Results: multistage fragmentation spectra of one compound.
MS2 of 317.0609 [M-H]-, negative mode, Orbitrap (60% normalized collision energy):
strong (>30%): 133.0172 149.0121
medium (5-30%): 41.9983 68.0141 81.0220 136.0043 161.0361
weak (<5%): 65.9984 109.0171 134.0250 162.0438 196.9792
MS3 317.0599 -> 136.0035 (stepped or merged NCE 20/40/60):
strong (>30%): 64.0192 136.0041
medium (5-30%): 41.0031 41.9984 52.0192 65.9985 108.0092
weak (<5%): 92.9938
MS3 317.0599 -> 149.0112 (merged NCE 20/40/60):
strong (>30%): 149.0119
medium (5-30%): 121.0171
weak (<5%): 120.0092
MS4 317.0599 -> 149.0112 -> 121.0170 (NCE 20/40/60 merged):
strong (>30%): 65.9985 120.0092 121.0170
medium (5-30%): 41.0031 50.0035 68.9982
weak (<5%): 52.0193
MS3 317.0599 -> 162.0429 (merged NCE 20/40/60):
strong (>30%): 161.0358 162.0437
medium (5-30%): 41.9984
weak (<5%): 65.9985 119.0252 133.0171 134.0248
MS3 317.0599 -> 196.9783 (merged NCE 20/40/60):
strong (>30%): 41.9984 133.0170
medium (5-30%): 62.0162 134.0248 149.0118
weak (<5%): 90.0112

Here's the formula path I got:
C15H13N2O4S- -(C8H10N)-> C7H3NO4S-
- Candidate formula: C15H14N2O4S
- What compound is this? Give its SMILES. CN(Cc1ccccc1)S(=O)(=O)c1ccc2[nH]c(=O)oc2c1
